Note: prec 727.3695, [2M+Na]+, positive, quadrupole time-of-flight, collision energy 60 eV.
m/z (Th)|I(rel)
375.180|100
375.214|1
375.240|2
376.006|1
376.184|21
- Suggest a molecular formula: C20H24N4O2
